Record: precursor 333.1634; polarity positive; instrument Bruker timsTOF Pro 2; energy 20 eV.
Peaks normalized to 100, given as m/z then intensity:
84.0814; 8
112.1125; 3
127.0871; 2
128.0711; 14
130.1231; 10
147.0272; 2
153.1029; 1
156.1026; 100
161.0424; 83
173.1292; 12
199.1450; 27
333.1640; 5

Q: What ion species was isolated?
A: [M+H]+
Q: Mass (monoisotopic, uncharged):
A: 332.1558
Q: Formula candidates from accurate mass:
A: C16H18F2N6 (+0.1 ppm), C18H24N2O2S (+0.8 ppm), C11H21FN8OS (+5.5 ppm), C15H25ClF4O (+9.4 ppm), C10H25FN4O5S (+9.5 ppm); 51 CHNOPSFCl formulas within 10 ppm
Q: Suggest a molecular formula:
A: C18H24N2O2S
Q: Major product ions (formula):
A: 199.1450 C10H19N2O2+, 161.0424 C10H9S+, 156.1026 C8H14NO2+
Q: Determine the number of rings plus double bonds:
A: 8
Q: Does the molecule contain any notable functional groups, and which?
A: urea, benzene ring, piperidine, thiophene
Q: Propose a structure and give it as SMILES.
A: CCOC1CCN(C(=O)NC(C)c2csc3ccccc23)CC1
